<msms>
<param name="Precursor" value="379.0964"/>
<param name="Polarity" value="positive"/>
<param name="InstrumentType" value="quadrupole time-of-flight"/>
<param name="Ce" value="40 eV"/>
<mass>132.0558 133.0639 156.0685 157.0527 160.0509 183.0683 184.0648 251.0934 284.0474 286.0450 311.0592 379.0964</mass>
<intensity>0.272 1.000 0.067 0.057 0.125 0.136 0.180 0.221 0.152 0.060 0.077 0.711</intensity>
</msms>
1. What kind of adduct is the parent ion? [M+H]+
2. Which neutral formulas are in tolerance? C17H15F5O4 (+0.2 ppm), C20H15ClN4O2 (+2.0 ppm), C14H25ClF2O3S2 (-2.8 ppm); 163 CHNOPSFCl formulas within 10 ppm
3. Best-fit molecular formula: C20H15ClN4O2
4. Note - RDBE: 15
5. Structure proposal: Cc1nnc2ccc(C(=O)Nc3ccccc3Oc3ccccc3Cl)cn12
